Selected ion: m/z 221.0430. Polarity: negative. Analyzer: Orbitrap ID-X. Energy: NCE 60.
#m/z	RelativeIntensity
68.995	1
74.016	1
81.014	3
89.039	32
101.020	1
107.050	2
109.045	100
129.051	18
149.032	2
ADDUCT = [M-H]-
NEUTRAL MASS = 222.0504
FORMULA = C9H9F3O3
PRECURSOR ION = C9H8F3O3-
FRAGMENTS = 129.051 C7H7F2-, 89.039 C7H5-
SMILES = CC(C)c1occ(C(F)(F)F)c1C(=O)O
NAME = 2-(propan-2-yl)-4-(trifluoromethyl)furan-3-carboxylic acid
